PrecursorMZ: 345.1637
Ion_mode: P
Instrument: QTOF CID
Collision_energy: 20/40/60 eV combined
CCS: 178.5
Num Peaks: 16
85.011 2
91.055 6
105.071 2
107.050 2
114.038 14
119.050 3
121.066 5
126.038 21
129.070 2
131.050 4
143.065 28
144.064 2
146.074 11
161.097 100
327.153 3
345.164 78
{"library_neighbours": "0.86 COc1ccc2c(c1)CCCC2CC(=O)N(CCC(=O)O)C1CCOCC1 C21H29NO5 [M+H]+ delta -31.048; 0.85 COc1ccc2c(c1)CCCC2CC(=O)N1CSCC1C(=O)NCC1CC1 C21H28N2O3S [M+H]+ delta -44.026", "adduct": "[M+H]+", "formula": "C19H24N2O2S", "diagnostic_ions": "91.055 = benzyl/tropylium", "groups": "amide, methoxy, benzene ring, thiazole", "smiles": "COc1ccc2c(c1)CCCC2CC(=O)NCCc1csc(C)n1"}
